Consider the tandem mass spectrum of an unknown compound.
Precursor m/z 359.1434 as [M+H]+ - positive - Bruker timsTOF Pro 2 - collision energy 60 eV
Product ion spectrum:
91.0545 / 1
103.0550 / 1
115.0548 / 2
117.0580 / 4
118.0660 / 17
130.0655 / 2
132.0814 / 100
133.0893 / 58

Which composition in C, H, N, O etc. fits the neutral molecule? C19H22N2O3S
Annotation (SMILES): CC(C)C(=O)Nc1ccc(S(=O)(=O)N2CCCc3ccccc32)cc1
